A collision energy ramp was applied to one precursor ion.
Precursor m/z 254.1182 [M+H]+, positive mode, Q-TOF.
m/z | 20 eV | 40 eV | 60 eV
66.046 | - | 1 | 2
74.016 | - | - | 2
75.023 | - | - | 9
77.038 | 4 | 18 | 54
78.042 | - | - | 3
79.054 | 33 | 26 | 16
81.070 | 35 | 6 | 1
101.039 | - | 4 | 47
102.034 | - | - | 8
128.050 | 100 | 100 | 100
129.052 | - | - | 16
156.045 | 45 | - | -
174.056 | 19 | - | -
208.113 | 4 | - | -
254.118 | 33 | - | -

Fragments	174.056 C10H8NO2+, 156.045 C10H6NO+, 128.050 C9H6N+, 81.070 C6H9+, 79.054 C6H7+, 77.038 C6H5+
Formula	C16H15NO2
Smiles	O=C(OC1(C2CC2)CC1)c1nccc2ccccc12
